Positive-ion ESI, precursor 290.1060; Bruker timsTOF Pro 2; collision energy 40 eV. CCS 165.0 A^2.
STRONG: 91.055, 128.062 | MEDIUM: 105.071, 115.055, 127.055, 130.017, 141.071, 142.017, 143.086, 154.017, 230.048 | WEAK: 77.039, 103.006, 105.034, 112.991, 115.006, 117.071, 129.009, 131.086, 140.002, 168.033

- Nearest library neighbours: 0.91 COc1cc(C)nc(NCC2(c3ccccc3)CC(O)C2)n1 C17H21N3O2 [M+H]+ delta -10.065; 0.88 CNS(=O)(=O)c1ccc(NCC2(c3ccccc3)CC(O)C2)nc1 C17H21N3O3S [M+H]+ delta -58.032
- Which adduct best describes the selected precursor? [M+H]+
- Proposed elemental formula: C15H16ClN3O
- Assign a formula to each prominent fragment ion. 154.017 C6H5ClN3+, 143.086 C11H11+, 130.017 C4H5ClN3+, 128.062 C10H8+, 91.055 C7H7+
- Tentative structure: OC1CC(CNc2ncc(Cl)cn2)(c2ccccc2)C1
